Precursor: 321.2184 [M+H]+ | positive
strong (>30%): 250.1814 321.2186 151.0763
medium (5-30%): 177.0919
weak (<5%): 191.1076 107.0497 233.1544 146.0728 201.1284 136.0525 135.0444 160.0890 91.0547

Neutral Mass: 320.2100
Candidate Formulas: C11H28N8OS (+1.4 ppm), C17H33ClO3 (-2.2 ppm), C18H28N2O3 (+3.5 ppm), C15H30ClFN4 (-9.9 ppm); 16 CHNOPSFCl formulas within 10 ppm
Formula: C18H28N2O3
Fragments: 250.1814 C15H24NO2+; 177.0919 C11H13O2+; 151.0763 C9H11O2+
Smiles: COc1ccc(CCC2CCCCN2C(=O)C(C)N)cc1OC
Instrument: Bruker timsTOF Pro 2
Collision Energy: stepped 20/40/60 eV
